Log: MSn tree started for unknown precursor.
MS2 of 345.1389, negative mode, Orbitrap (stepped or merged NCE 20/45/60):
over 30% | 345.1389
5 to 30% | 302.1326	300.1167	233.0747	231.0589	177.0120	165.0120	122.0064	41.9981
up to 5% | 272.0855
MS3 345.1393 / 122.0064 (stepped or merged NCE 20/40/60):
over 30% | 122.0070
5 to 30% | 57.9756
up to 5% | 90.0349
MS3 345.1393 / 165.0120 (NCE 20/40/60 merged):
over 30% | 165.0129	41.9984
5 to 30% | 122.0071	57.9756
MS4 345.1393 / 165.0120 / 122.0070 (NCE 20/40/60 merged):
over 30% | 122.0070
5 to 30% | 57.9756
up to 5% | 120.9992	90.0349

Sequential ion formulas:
C17H21N4O2S-, minus C11H17N3O2 gives C6H4NS-
C17H21N4O2S-, minus C10H16N2O gives C7H5N2OS-, minus CHNO gives C6H4NS-
Which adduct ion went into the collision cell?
[M-H]-
Top-ranked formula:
C17H22N4O2S
Can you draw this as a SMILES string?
NC(=O)C1CCCN1C1CCN(C(=O)c2cc3ccsc3[nH]2)CC1
Which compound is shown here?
1-(1-{6H-thieno[2,3-b]pyrrole-5-carbonyl}piperidin-4-yl)pyrrolidine-2-carboxamide
